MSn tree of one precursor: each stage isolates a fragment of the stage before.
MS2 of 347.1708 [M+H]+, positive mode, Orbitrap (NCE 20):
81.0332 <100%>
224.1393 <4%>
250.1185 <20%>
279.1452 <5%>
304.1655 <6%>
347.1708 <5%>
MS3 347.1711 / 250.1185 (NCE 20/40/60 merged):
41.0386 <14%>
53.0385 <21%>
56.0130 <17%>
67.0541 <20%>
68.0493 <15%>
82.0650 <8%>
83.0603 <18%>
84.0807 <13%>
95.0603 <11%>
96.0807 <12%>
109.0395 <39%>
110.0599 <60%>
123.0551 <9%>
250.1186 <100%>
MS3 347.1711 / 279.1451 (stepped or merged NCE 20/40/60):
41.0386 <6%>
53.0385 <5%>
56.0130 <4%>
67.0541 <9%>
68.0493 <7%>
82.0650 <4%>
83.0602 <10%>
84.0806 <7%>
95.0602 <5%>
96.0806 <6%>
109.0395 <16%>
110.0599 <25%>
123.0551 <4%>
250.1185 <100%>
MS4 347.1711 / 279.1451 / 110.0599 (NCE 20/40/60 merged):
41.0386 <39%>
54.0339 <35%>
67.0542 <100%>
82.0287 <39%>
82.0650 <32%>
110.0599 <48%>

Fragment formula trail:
C17H23N4O4+, minus C5H7NO gives C12H16N3O3+
C17H23N4O4+, minus C4H4O gives C13H19N4O3+, minus C7H11N3O2 gives C6H8NO+
{"formula": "C17H22N4O4", "smiles": "O=C(NCc1ccco1)N1CCCC(OCc2nc(C3CC3)no2)C1", "name": "3-[(3-CYCLOPROPYL-1,2,4-OXADIAZOL-5-YL)METHOXY]-N-[(FURAN-2-YL)METHYL]PIPERIDINE-1-CARBOXAMIDE"}
